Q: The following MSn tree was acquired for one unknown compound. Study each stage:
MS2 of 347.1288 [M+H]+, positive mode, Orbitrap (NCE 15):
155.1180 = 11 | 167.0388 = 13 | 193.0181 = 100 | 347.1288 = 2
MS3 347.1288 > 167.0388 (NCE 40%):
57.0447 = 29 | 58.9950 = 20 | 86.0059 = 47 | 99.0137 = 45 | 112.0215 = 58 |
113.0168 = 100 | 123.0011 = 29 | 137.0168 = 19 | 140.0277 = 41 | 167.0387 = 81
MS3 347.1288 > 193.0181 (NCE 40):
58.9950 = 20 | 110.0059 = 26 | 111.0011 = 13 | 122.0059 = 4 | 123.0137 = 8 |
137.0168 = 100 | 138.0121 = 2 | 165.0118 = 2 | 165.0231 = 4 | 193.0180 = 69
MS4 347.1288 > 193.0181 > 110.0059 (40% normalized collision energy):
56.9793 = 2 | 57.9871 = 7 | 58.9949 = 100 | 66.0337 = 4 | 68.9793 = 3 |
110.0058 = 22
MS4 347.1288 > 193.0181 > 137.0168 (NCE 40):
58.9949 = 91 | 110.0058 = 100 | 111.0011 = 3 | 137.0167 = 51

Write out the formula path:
C15H19N6O2S+ -(C9H12N2O2)-> C6H7N4S+
C15H19N6O2S+ -(C8H14N2O)-> C7H5N4OS+ -(CN2O)-> C6H5N2S+
Formula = C15H18N6O2S
Smiles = N1C(=O)CCC(NC(=O)Nc2cn[nH]c2-c2nccs2)C12CCC2
